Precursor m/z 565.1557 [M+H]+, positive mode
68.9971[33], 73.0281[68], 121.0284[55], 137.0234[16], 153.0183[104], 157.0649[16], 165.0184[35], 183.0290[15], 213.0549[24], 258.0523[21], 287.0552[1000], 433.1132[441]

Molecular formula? C26H28O14
Based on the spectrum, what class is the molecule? Phenylpropanoids and polyketides > Flavonoids > Flavonoid glycosides
Can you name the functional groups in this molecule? phenol; alcohol; glycoside; benzene ring
Deduced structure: CC1OC(Oc2cc(O)c3c(=O)c(OC4OCC(O)C(O)C4O)c(-c4ccc(O)cc4)oc3c2)C(O)C(O)C1O
Compound: Kaenpferol 3-xyloside 7-rhamnoside
Taxa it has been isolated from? Vicia faba, Lotus tenuis, Lotus hirsutus, Lotus edulis
Instrument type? Orbitrap ID-X, MSn scans merged into one pseudo-MS2
CE: merged NCE 15/20/40/60
